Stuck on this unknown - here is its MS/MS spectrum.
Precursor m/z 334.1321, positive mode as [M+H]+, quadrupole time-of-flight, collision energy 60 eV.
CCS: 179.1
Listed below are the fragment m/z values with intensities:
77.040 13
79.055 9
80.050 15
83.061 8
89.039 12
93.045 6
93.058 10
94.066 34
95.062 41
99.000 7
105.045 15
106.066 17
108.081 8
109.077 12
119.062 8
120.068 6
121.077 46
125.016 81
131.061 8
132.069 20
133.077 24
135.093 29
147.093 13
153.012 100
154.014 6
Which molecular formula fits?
C17H20ClN3O2
Elucidated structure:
O1CCC(NC(=O)c2ccc(C)cc2Cl)CC1c1cnn(C)c1
